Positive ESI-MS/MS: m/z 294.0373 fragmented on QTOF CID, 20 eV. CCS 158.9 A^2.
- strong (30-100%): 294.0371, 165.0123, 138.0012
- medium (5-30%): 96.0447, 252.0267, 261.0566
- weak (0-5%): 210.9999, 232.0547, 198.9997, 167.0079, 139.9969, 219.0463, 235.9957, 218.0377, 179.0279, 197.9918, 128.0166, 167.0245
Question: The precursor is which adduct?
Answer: [M+H]+
Question: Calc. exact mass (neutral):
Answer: 293.0293
Question: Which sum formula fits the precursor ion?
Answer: C12H12N3O2S2+
Question: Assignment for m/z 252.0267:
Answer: C10H10N3OS2+
Question: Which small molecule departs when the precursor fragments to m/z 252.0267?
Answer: C2H2O
Question: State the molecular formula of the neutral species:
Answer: C12H11N3O2S2
Question: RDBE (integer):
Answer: 9
Question: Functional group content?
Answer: thioether; thiophene; pyrimidine
Question: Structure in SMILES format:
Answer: Cc1cc(CSc2nc3sccc3c(=O)n2C)no1
Question: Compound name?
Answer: 3-methyl-2-{[(5-methyl-1,2-oxazol-3-yl)methyl]sulfanyl}-3H,4H-thieno[2,3-d]pyrimidin-4-one
